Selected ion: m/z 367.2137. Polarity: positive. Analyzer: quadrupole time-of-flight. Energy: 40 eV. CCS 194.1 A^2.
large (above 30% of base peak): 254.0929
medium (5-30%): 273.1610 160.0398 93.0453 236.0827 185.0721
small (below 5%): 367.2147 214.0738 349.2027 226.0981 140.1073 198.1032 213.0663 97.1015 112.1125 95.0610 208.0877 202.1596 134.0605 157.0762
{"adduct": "[M+H]+", "formula": "C21H26N4O2", "smiles": "Cc1nccc(C(=O)Nc2cc(C(=O)N3CC(C)CC(C)C3)ccc2C)n1"}
